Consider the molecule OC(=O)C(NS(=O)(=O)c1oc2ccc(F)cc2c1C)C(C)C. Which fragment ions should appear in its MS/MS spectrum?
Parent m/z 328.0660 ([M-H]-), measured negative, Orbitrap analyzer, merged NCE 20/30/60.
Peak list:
           m/z (Th)  Relative intensity          Annotation
            149.040                1000             C9H6FO-
            328.067                 957
            228.014                 930          C9H7FNO3S-
            121.045                 665              C8H6F-
            213.003                 454
             77.965                 322               NO2S-
            101.039                  76               C8H5-
            137.040                  70
             63.962                  58                O2S-
            165.035                  51
            193.030                  46
             64.970                  43               HO2S-
